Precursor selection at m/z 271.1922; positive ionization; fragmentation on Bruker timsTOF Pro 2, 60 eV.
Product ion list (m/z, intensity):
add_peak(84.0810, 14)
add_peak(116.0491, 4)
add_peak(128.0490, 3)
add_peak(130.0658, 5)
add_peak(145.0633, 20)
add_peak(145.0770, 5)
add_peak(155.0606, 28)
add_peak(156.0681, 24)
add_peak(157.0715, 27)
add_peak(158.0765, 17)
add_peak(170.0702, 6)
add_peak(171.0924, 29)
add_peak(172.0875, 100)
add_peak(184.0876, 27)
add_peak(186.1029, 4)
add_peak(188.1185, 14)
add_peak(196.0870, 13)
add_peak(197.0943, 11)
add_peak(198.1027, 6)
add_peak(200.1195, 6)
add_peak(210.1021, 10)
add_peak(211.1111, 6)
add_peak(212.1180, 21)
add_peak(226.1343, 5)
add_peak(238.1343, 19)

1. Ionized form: [M+H]+
2. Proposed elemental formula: C16H22N4
3. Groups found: primary amine, aniline nitrogen, benzene ring, piperidine, pyrimidine
4. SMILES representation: CC(C)c1ccc2ncnc(N3CCCC(N)C3)c2c1
